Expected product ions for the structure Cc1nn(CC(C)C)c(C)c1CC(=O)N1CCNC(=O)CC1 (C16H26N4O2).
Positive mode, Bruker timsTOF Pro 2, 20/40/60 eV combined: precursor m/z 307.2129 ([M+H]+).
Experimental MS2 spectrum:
# TALL (> 30 %)
307.213, 109.077, 165.139
# MEDIUM (5–30 %)
137.072, 193.134
# SHORT (≤ 5 %)
98.061, 68.050, 180.114, 86.060
Ion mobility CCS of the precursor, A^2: 173.5
